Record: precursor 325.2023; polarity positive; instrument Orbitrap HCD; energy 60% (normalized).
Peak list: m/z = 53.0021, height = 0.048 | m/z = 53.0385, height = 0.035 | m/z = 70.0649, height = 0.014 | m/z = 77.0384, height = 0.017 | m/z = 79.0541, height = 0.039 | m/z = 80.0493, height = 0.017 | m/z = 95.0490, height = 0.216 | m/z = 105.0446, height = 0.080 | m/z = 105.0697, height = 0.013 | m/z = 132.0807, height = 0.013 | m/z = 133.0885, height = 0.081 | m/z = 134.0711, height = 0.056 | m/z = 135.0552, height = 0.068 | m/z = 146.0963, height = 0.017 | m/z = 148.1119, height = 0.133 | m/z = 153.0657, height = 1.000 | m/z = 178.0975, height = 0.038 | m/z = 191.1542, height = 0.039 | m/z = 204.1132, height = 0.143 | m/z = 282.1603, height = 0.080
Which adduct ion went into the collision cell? [M+H]+. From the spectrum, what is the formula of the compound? C19H24N4O. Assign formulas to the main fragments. 282.1603 C17H20N3O+; 204.1132 C11H14N3O+; 148.1119 C10H14N+; 133.0885 C9H11N+; 105.0446 C6H5N2+. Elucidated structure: Cc1cccc(N2CCN(C(=O)c3cc(C4CC4)[nH]n3)CC2)c1C. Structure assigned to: 1-(3-CYCLOPROPYL-1H-PYRAZOLE-5-CARBONYL)-4-(2,3-DIMETHYLPHENYL)PIPERAZINE.
